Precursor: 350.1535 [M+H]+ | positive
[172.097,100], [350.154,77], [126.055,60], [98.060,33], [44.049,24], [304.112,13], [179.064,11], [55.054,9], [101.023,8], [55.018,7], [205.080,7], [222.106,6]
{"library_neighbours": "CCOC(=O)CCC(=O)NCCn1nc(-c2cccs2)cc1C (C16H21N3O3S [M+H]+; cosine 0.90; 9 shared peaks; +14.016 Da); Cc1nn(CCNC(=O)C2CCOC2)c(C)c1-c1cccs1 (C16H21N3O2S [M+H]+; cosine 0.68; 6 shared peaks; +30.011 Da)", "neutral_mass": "349.1460", "candidate_formulas": "C17H23N3O3S (+0.6 ppm), C15H25F2N3S2 (+1.2 ppm), C13H22F2N5O2P (-4.9 ppm); 32 CHNOPSFCl formulas within 5 ppm", "formula": "C17H23N3O3S", "fragments": "304.112 C15H18N3O2S+; 172.097 C8H14NO3+; 126.055 C6H8NO2+; 98.060 C5H8NO+; 44.049 C2H6N+", "neutral_losses": "C2H6O (ethanol) to 304.112", "smiles": "C(Cn1nc(C)c(-c2ccsc2)c1C)NC(=O)CCC(=O)OCC", "instrument": "Orbitrap ID-X", "collision_energy": "merged NCE 20/30/60"}
